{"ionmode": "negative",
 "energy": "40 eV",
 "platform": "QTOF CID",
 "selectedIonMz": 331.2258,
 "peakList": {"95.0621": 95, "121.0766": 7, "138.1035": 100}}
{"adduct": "[M-H]-", "candidate_formulas": "C17H28N6O (+1.9 ppm), C17H36N2S2 (+3.3 ppm), C21H32O3 (-6.2 ppm); 15 CHNOPSFCl formulas within 10 ppm", "formula": "C17H28N6O", "fragments": "138.1035 C7H12N3-, 121.0766 C7H9N2-, 95.0621 C5H7N2-", "smiles": "CCc1nn(C)c(CC)c1CNC(=O)NC(C)Cc1cc(C)[nH]n1"}
